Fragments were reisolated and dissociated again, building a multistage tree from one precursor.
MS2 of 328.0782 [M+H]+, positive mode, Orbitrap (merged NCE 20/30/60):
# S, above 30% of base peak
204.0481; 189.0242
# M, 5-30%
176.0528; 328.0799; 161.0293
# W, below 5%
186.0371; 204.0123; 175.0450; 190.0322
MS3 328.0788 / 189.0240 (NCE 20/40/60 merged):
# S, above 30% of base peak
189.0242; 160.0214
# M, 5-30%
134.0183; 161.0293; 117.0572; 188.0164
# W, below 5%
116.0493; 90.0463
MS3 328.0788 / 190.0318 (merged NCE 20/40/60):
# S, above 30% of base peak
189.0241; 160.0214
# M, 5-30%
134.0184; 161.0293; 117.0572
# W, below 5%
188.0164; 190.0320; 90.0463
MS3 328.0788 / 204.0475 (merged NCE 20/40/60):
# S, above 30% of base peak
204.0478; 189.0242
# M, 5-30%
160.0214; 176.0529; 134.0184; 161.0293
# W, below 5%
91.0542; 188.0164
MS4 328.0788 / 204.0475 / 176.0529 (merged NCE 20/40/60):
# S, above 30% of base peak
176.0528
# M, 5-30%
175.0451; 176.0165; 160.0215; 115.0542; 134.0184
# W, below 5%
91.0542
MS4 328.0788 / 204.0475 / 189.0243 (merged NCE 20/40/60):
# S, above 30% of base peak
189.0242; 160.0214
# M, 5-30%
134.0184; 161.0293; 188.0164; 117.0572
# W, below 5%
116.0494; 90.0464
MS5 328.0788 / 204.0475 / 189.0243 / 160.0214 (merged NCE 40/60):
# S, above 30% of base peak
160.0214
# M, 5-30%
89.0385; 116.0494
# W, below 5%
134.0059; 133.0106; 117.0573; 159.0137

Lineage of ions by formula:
C13H18N3O3S2+, minus C3H11N2O2S gives C10H7NOS+
C13H18N3O3S2+, minus C2H8N2O2S gives C11H10NOS+, minus CO gives C10H10NS+
C13H18N3O3S2+, minus C2H8N2O2S gives C11H10NOS+, minus CH3 gives C10H7NOS+, minus CHO gives C9H6NS+
1. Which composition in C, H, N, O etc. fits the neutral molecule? C13H17N3O3S2
2. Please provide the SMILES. Cc1ccc(C)n1-c1sccc1C(=O)NCCS(N)(=O)=O
